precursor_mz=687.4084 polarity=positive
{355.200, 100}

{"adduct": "[2M+Na]+", "formula": "C19H28N2O3", "fragments": "355.200 C19H28N2NaO3+", "instrument": "Bruker timsTOF Pro 2", "collision_energy": "20/40/60 eV combined", "ccs": "259.8"}
